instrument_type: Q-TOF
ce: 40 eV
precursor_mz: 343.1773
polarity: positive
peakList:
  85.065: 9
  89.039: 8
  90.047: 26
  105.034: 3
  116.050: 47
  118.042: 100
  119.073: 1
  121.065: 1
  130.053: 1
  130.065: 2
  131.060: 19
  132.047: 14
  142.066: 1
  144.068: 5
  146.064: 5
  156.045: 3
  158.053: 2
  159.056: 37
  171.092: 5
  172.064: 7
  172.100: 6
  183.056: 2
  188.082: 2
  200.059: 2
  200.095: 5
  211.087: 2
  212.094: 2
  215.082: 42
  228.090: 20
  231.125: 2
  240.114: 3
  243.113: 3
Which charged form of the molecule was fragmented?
[M+H]+
The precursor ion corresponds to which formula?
C18H23N4O3+
What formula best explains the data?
C18H22N4O3
Count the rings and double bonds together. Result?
10
Top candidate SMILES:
COC1(c2noc(-c3ccc(CN4CCNC(=O)C4)cc3)n2)CCC1
